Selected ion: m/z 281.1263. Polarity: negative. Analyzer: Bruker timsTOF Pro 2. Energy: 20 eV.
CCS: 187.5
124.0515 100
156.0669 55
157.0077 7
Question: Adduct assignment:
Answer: [M-H]-
Question: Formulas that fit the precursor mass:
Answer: C13H14N8 (-2.0 ppm), C12H18N4O4 (+2.7 ppm), C11H23ClN2O4 (-3.8 ppm), C12H18F4N2O (-6.9 ppm), C13H19FN4S (+7.6 ppm); 21 CHNOPSFCl formulas within 10 ppm
Question: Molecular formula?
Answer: C12H18N4O4
Question: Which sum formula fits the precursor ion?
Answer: C12H17N4O4-
Question: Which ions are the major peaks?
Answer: 156.0669 C7H10NO3-, 124.0515 C5H6N3O-
Question: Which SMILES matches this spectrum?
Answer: COc1nccc(NC(=O)NCC2(O)CCOCC2)n1
Question: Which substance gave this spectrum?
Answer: 1-[(4-hydroxyoxan-4-yl)methyl]-3-(2-methoxypyrimidin-4-yl)urea
